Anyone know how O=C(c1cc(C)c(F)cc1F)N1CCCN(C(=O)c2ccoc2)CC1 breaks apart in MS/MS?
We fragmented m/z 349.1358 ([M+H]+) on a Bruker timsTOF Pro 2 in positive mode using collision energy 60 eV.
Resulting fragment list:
# high, over 30%
95.013	127.036	155.031
# mid, 5 to 30%
101.020	107.030
